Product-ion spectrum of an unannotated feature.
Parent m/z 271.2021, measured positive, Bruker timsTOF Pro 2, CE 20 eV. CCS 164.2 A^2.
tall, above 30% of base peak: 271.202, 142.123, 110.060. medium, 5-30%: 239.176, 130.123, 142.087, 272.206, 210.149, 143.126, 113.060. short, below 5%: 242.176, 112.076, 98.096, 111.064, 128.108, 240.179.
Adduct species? [M+H]+. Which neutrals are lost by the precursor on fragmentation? CH4O (methanol) to 239.176. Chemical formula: C14H26N2O3. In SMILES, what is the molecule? COCC1(C(=O)N2CCC(C)C(OC)C2)CCNC1.
